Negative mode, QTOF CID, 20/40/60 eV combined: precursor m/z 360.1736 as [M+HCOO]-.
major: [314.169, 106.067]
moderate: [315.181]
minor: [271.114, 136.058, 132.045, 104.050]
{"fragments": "314.169 C18H21FN3O-", "formula": "C18H22FN3O", "smiles": "CN(C)Cc1ccc(CNC(=O)c2[nH]ccc2C2CC2)cc1F"}
